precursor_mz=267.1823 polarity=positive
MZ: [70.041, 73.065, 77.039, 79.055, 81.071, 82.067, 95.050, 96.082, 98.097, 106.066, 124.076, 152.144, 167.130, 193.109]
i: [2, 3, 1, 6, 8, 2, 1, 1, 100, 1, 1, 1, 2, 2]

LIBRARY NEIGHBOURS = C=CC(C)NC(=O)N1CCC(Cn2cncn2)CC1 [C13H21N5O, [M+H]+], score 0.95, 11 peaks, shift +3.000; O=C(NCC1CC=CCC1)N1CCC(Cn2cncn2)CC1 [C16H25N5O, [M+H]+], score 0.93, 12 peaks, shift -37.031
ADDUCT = [M+H]+
CANDIDATE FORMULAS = C13H22N4O2 (+2.8 ppm), C11H27N2O3P (-3.4 ppm), C12H27ClN2O2 (-4.1 ppm), C12H26O6 (+7.8 ppm), C10H26N4O2S (-9.9 ppm); 7 CHNOPSFCl formulas within 10 ppm
FORMULA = C13H22N4O2
PRECURSOR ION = C13H23N4O2+
FRAGMENTS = 98.097 C6H12N+, 81.071 C6H9+, 79.055 C6H7+
SMILES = C(C)(C)C(O)C(=O)N1CCC(Cn2cncn2)CC1
INSTRUMENT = Bruker timsTOF Pro 2
COLLISION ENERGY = 40 eV
CCS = 163.6
